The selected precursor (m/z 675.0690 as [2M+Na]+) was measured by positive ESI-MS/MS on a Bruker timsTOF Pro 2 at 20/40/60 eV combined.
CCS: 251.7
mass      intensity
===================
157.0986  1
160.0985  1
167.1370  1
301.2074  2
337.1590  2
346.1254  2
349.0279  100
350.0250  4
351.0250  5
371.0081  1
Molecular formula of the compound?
C13H14N2O4S2
Q: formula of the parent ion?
C26H28N4NaO8S4+
Double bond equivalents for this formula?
8
Inferred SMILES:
CC1CCC(C(=O)O)N1S(=O)(=O)c1cnc2ccsc2c1
